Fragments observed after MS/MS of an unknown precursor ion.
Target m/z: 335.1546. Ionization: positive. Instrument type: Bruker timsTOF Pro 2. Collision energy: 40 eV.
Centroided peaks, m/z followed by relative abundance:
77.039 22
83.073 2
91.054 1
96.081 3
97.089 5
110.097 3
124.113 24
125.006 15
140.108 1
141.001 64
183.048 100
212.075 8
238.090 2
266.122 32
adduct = [M+H]+
precursor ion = C16H23N4O2S+
fragments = 266.122 C14H20NO2S+, 183.048 C9H11O2S+, 141.001 C6H5O2S+
diagnostic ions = 77.039 = phenyl
formula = C16H22N4O2S
smiles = O=S(=O)(CCCN1CCCC1Cn1cncn1)c1ccccc1
